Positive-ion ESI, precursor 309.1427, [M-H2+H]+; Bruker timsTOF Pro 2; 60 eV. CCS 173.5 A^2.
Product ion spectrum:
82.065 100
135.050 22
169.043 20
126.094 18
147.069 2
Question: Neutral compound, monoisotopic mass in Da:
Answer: 310.1515
Question: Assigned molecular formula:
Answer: C16H23FN2OS
Question: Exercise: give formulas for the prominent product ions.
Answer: 82.065 C5H8N+
Question: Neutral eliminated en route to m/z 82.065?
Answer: C11H14FNOS
Question: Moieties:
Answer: amide, secondary amine, thioether, benzene ring, piperidine, aryl fluoride
Question: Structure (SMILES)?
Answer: c1(F)ccc(CNC(=O)CC2CCNCC2)c(CSC)c1
